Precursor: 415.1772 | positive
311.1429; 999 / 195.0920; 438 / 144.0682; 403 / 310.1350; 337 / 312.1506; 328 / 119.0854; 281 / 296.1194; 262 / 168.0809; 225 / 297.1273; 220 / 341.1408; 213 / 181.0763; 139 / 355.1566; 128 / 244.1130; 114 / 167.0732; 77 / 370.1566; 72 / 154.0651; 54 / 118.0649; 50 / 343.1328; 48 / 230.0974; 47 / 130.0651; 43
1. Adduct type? [M+H]+
2. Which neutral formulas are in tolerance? C24H22N4O3 (+1.8 ppm), C14H28F5N2O4P (-1.8 ppm), C15H29Cl2FN6O2 (-3.3 ppm), C20H26F3N2O2P (+3.7 ppm), C16H27ClN8OS (-4.3 ppm); 76 CHNOPSFCl formulas within 5 ppm
3. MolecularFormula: C24H22N4O3
4. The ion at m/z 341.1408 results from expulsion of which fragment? C3H6O2
5. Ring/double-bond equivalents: 16
6. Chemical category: Azoles / Imidazoles
7. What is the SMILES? Cc1cc(C(N)=O)ccc1-n1c(CCC(=O)O)ccc1-c1ccc(-n2ccnc2)cc1
8. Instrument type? Orbitrap ID-X
9. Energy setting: NCE 60%
